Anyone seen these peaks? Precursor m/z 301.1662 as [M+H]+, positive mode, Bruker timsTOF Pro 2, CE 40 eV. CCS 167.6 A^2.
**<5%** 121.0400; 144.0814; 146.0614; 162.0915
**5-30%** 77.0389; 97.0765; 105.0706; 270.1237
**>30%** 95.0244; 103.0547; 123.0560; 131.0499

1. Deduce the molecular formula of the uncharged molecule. C16H20N4O2
2. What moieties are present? amide; benzene ring; pyrazole
3. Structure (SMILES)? CCn1cc(C(=O)NCCc2cccc(C(=O)NC)c2)cn1
